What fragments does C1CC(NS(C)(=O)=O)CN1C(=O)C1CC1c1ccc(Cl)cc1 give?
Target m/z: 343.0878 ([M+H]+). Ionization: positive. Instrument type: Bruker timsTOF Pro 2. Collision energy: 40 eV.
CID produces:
70.065 [3%] (C4H8N+)
98.060 [2%] (C5H8NO+)
115.055 [12%] (C9H7+)
116.062 [8%] (C9H8+)
143.050 [9%] (C10H7O+)
144.057 [100%]
151.032 [6%] (C9H8Cl+)
161.016 [4%] (C10H6Cl+)
165.070 [15%]
179.026 [8%] (C10H8ClO+)
CCS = 178.2
